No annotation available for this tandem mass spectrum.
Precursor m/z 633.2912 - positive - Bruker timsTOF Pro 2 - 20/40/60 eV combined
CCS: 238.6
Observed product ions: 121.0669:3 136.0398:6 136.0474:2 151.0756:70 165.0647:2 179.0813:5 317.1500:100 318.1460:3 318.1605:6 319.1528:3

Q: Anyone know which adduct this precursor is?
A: [2M+H]+
Q: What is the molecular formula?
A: C17H20N2O4
Q: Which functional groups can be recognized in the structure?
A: amide; methoxy; benzene ring; pyridine
Q: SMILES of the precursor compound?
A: COc1ccc(CN(C)C(=O)c2ccn(C)c(=O)c2)c(OC)c1
